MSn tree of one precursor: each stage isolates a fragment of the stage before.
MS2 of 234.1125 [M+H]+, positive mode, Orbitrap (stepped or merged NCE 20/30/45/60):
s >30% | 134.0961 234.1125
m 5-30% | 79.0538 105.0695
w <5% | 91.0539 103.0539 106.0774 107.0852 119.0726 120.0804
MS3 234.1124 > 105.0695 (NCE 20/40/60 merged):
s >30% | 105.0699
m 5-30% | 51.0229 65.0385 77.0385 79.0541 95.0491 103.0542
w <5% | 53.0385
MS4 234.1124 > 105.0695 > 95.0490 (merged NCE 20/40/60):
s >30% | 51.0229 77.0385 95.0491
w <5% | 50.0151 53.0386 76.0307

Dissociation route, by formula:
C13H16NO3+ -(C5H7NO3)-> C8H9+
Q: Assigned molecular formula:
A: C13H15NO3
Q: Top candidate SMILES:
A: Cc1cccc(N2CC(C(=O)O)CC2=O)c1C
